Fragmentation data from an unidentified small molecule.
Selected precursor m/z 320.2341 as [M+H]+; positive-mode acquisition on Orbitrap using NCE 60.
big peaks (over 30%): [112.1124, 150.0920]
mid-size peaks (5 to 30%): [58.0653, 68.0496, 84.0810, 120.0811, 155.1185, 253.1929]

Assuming [M+H]+, subtracting the adduct gives 320.2341 - 1.0073 = 319.2268 Da for the neutral.
5 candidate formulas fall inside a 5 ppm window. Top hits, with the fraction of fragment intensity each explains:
C11H29N9S +0.5 ppm, 68%
C15H30FN3O3 -0.9 ppm, 74%
C16H34NO3P -2.5 ppm, 68%
C18H29N3O2 +2.7 ppm, 100%
C18H29N3O2 explains the most fragment signal, so it is taken as the formula (+2.7 ppm, 6 rings plus double bonds).
MS2 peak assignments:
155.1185 C8H15N2O+, loss of C10H15NO
150.0920 C9H12NO+, loss of C9H18N2O
120.0811 C8H10N+, loss of C10H20N2O2
112.1124 C7H14N+, loss of C11H16N2O2
84.0810 C5H10N+, loss of C13H20N2O2
68.0496 C4H6N+, loss of C14H24N2O2
58.0653 C3H8N+, loss of C15H22N2O2
Conclusion: N-[(1-ethyl-2-pyrrolidinyl)methyl]-2-[4-(1H-pyrrol-1-yl)tetrahydro-2H-pyran-4-yl]acetamide, C18H29N3O2, C(=O)(CC1(n2cccc2)CCOCC1)NCC1CCCN1CC.
Any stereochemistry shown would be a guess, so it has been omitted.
